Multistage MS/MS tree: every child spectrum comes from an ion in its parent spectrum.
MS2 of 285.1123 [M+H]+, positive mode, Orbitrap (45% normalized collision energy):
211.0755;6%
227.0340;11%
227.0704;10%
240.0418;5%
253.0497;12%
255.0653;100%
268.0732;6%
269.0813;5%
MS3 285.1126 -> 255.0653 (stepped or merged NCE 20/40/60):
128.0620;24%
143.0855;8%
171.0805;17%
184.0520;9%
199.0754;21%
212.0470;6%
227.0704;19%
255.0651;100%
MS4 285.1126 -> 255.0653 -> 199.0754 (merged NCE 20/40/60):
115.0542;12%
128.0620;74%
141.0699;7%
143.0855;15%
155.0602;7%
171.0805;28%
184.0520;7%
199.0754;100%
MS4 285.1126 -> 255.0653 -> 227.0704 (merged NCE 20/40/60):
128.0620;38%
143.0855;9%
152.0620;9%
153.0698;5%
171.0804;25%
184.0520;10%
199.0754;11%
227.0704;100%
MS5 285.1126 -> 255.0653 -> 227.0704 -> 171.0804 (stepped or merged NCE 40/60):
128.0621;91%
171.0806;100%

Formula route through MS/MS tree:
C17H17O4+ -(C2H6)-> C15H11O4+ -(C2O2)-> C13H11O2+
C17H17O4+ -(C2H6)-> C15H11O4+ -(CO)-> C14H11O3+ -(C2O2)-> C12H11O+
1. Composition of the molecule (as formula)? C17H16O4
2. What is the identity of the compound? Furopinnarin
3. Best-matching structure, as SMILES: C=CC(C)(C)c1c2occc2c(OC)c2ccc(=O)oc12
